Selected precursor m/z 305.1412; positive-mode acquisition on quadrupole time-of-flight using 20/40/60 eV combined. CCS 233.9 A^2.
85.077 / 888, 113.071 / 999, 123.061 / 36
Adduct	[M+H]+
Candidate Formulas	C15H17FN4O2 (+1.2 ppm), C10H17F5N4O (+5.5 ppm), C9H19F3N4O4 (-6.3 ppm), C8H22FN4O5P (+9.0 ppm); 35 CHNOPSFCl formulas within 10 ppm
Formula	C15H17FN4O2
Smiles	Cc1cc(F)ccc1Cc1noc(CN2CCNC(=O)C2)n1
